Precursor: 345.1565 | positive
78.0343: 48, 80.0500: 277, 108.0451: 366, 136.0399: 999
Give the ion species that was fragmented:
[M+H]+
Which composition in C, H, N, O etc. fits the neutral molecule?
C17H20N4O4
Assign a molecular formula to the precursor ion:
C17H21N4O4+
Substructure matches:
amide, pyridine, morpholine
Putative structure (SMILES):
CC1CN(C(=O)Cn2ccccc2=O)CC(c2nc(C3CC3)no2)O1
Instrument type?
Bruker timsTOF Pro 2
Energy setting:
20/40/60 eV combined
Collision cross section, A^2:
169.9
